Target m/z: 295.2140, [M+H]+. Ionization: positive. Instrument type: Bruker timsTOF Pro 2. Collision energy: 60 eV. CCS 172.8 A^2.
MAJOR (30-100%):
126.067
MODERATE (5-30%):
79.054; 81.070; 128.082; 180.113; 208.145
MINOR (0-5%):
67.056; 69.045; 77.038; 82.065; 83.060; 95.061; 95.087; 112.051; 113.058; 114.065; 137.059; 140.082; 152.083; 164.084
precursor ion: C15H27N4O2+
fragments: 180.113 C9H14N3O+, 126.067 C5H8N3O+, 81.070 C6H9+
formula: C15H26N4O2
groups: amide
smiles: CC(C)C(=O)NC1CCCCC1Cc1nn(C)c(=O)n1C
